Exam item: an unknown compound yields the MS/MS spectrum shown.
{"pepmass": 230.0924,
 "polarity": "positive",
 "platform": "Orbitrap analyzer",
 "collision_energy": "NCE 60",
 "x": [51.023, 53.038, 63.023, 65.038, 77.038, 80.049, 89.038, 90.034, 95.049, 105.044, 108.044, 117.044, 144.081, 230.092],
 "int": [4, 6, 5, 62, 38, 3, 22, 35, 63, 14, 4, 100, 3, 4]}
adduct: [M+H]+
precursor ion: C12H12N3O2+
fragments: 77.038 C6H5+
formula: C12H11N3O2
rdbe: 9
groups: carboxylic acid, benzene ring
smiles: c1cccc(-n2nc(C(=O)O)nc2C2CC2)c1
name: 5-cyclopropyl-1-phenyl-1H-1,2,4-triazole-3-carboxylic acid
